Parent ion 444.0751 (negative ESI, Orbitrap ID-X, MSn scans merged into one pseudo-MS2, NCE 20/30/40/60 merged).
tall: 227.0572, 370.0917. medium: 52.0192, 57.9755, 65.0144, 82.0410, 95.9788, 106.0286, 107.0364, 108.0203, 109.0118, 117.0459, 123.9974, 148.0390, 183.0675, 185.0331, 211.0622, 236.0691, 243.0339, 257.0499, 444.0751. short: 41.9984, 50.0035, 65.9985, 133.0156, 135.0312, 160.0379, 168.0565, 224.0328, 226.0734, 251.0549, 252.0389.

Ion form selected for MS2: [M-H]-
Possible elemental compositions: C18H8F5N9 (+0.2 ppm), C20H14F3N5O2S (+0.8 ppm), C16H13FN9O4P (+2.6 ppm), C23H13F2N5OS (+3.3 ppm), C17H21ClN3O7P (+4.1 ppm); 152 CHNOPSFCl formulas within 5 ppm
Write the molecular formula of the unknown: C20H14F3N5O2S
Q: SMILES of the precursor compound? O=C(CSc1nc2[nH]ncc2c(=O)n1-c1ccccc1)Nc1cccc(C(F)(F)F)c1
